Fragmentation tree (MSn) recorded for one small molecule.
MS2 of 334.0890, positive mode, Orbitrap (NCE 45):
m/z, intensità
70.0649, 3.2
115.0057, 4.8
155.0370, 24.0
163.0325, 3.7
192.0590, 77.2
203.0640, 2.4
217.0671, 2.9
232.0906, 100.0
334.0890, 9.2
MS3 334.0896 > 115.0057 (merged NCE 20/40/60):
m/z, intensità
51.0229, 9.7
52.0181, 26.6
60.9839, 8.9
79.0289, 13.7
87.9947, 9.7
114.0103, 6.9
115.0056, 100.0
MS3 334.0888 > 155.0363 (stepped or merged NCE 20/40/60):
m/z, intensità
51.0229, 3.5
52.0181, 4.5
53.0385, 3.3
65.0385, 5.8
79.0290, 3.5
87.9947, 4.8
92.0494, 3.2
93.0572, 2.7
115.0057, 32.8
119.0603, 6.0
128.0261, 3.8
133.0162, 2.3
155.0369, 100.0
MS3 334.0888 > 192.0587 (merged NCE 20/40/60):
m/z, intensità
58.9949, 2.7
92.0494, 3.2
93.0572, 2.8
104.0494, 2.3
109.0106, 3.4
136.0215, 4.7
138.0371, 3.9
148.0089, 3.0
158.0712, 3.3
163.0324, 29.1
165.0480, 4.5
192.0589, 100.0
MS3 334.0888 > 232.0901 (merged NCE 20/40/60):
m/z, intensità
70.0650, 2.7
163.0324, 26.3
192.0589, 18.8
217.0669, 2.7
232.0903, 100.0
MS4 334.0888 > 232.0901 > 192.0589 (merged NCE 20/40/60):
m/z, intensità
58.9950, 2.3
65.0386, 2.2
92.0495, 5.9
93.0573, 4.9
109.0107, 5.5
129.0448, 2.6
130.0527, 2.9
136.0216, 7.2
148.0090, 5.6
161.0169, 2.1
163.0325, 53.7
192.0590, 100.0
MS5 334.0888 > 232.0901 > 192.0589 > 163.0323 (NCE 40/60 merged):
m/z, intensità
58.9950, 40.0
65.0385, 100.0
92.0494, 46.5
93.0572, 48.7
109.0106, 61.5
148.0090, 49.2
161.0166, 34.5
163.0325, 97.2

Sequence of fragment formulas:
C15H17ClN5S+ -(C11H13N3S)-> C4H4ClN2+
C15H17ClN5S+ -(C8H9N3S)-> C7H8ClN2+
C15H17ClN5S+ -(C6H7ClN2)-> C9H10N3S+
C15H17ClN5S+ -(C3H3ClN2)-> C12H14N3S+ -(C3H4)-> C9H10N3S+ -(CH3N)-> C8H7N2S+
ADDUCT	[M+H]+
FORMULA	C15H16ClN5S
SMILES	Cc1sc2ncnc(N3CC(Cn4cc(Cl)cn4)C3)c2c1C
